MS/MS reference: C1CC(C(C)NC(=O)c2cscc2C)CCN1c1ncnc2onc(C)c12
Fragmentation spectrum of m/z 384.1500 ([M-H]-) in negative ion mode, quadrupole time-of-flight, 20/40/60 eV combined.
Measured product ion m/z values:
384.1503 100 C19H22N5O2S-
357.1391 10 C18H21N4O2S-
243.1251 35 C13H15N4O-
216.1144 5 C12H14N3O-
161.0475 13 C7H5N4O-
149.0470 26 C6H5N4O-
140.0171 5 C6H6NOS-
97.0120 8 C5H5S-
CCS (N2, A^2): 192.8
